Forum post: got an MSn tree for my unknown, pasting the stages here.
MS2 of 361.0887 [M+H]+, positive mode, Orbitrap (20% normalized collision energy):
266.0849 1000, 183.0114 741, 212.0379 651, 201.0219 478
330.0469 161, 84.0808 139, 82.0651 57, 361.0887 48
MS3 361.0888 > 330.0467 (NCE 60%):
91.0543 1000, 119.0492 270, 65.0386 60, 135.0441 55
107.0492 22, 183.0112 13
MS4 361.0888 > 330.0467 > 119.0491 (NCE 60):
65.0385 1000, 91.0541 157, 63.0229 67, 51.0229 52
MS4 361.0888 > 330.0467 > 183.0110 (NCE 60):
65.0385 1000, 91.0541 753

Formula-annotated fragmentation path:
C14H21N2O5S2+ -(CH5N)-> C13H16NO5S2+ -(C5H9NO4S2)-> C8H7O+
C14H21N2O5S2+ -(CH5N)-> C13H16NO5S2+ -(C5H9NO2S)-> C8H7O3S+
Formula	C14H20N2O5S2
Smiles	CNS(=O)(=O)C1CCN(S(=O)(=O)c2cccc3c2OCC3)CC1
